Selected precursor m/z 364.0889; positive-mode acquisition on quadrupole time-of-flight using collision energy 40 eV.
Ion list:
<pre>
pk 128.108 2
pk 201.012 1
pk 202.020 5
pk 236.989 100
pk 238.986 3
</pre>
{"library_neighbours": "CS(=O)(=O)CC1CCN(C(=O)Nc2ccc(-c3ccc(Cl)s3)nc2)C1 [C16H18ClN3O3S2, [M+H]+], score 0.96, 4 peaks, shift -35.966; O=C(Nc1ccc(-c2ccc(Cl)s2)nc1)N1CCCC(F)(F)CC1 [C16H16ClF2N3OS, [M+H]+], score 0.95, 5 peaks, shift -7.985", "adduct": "[M+H]+", "formula": "C17H18ClN3O2S", "rdbe": "10", "groups": "alcohol, urea, pyridine, pyrrolidine, thiophene, aryl chloride", "smiles": "c1nc(-c2ccc(Cl)s2)ccc1NC(=O)N1CCC2CCC(O)C21"}
